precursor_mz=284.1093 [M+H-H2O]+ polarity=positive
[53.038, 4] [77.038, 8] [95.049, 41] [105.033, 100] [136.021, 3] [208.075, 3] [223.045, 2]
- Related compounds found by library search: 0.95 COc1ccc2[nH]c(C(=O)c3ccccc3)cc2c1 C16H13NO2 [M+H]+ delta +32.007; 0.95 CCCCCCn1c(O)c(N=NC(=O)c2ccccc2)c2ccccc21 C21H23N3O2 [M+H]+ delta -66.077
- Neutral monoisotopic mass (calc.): 301.1136
- What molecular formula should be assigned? C17H19NO2S
- Is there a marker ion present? 105.033 = benzoyl; 77.038 = phenyl
- Top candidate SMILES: CC(C)n1cccc(C(O)CC(=O)c2ccccc2)c1=S
- Which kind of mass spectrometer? Orbitrap ID-X
- Collision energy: NCE 60%
